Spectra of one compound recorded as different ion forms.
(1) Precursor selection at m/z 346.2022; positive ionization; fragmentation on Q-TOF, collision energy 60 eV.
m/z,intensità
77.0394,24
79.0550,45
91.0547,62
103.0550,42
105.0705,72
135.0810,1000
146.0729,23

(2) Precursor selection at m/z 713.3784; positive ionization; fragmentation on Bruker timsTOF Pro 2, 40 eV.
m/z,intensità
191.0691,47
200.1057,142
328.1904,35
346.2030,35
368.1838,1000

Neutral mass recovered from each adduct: 345.1949 from 346.2022 as [M+H]+, 345.1946 from 713.3784 as [2M+Na]+.
FORMULA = C20H27NO4
FRAGMENTS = from the [2M+Na]+ precursor, 368.1838 C20H27NNaO4+, 328.1904 C20H26NO3+, 200.1057 C11H15NNaO+, 191.0691 C11H11O3+
SMILES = COc1ccc2c(c1)N(C(=O)CC1(C(=O)O)CCCCC1)CCCC2
